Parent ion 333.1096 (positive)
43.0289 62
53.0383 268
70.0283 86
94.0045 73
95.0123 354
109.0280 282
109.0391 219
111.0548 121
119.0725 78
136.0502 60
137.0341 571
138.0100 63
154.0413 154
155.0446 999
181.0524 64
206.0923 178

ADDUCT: [M+H]+
NEUTRAL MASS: 332.1040
FORMULA: C16H17ClN4O2
SMILES: Cn1nc(C(=O)N2CCN(c3ccccc3Cl)CC2)ccc1=O
INSTRUMENT: Orbitrap ID-X
COLLISION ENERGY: NCE 60
